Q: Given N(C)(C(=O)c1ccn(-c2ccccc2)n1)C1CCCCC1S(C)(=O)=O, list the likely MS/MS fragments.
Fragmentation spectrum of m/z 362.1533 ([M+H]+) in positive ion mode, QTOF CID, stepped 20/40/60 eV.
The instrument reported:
Product m/z,Relative,Ion
89.039,0.02,
116.050,0.13,
142.053,0.06,
171.056,1.00,C10H7N2O+
202.098,0.04,C11H12N3O+
362.154,0.21,C18H24N3O3S+
CCS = 184.7
